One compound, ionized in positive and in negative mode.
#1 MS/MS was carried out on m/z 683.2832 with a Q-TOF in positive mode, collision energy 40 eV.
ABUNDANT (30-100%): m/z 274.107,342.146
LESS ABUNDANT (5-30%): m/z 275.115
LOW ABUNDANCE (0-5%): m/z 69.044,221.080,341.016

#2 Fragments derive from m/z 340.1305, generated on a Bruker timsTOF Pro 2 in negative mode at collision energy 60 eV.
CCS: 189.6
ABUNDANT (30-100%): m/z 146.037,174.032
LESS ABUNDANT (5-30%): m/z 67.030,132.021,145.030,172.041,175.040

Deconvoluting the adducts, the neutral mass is 341.1380 from 683.2832 as [2M+H]+, 341.1378 from 340.1305 as [M-H]-.
- Determine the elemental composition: C18H19N3O4
- Fragment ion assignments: from the [2M+H]+ precursor, 342.146 C18H20N3O4+, 274.107 C15H16NO4+, 69.044 C3H5N2+
- Proper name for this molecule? N-[3-(1H-imidazol-1-yl)propyl]-2-(7-methoxy-2-oxo-2H-chromen-4-yl)acetamide
- Top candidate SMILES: COc1ccc2c(CC(=O)NCCCn3ccnc3)cc(=O)oc2c1
